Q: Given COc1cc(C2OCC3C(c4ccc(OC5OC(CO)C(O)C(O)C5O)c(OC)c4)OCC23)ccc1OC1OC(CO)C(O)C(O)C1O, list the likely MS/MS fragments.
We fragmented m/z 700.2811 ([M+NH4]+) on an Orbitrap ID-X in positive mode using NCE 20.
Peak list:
mz, I, assignment
137.0598, 0.38, C8H9O2+
145.0497, 0.05, C6H9O4+
175.0756, 0.98, C11H11O2+
187.0755, 0.21, C12H11O2+
189.0913, 0.06, C12H13O2+
205.0862, 0.47, C12H13O3+
235.0968, 1.00, C13H15O4+
341.1381, 0.15, C20H21O5+
